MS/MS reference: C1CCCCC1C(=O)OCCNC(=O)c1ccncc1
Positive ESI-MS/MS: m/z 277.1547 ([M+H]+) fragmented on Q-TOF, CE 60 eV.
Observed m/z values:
73.0281 123
77.0387 36
78.0340 259
79.0417 999
80.0491 309
83.0853 107
92.0499 24
93.0574 262
94.0653 915
95.0607 22
96.0447 114
104.0495 62
106.0292 56
106.0670 35
121.0765 437
122.0608 34
123.0559 88
124.0390 23
134.0480 21
149.0721 30
CCS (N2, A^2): 174.9
